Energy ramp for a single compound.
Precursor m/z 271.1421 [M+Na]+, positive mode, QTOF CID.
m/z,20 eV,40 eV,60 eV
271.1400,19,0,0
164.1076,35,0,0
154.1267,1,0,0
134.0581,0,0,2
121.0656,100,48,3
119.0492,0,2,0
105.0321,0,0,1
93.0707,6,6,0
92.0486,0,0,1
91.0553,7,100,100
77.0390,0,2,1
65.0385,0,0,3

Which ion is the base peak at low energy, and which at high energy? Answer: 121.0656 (C8H9O+) and 91.0553 (C7H7+), respectively.
{"fragments": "164.1076 C10H14NO+, 121.0656 C8H9O+, 91.0553 C7H7+", "formula": "C14H20N2O2", "smiles": "CC(Cc1ccc(O)cc1)NC(=O)N1CCCC1"}
